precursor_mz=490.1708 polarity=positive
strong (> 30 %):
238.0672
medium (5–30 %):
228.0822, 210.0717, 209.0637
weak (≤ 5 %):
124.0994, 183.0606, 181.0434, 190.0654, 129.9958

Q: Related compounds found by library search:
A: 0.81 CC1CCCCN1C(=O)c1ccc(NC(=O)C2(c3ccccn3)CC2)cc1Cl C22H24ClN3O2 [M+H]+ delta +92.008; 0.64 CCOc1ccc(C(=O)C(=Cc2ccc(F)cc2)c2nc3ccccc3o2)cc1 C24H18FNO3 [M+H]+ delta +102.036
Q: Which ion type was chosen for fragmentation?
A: [M+H]+
Q: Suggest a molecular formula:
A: C26H24FN5O2S
Q: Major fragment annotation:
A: 238.0672 C15H9FNO+; 210.0717 C14H9FN+
Q: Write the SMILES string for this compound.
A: C1C(N2CCN(C(=O)c3nccs3)CC2)CN1C(=O)c1ccc2c(ccn2-c2ccc(F)cc2)c1
Q: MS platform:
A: Orbitrap ID-X
Q: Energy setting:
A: 60% (normalized)
